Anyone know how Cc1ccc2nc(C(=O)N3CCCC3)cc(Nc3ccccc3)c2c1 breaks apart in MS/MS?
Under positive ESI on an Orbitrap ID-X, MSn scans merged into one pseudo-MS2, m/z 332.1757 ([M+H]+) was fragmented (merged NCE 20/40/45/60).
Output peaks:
Intense, above 30% of base peak: 218.0838; 233.1073; 251.1178; 332.1755
Moderate, 5-30%: 130.0649; 179.0855; 190.0650; 232.0995
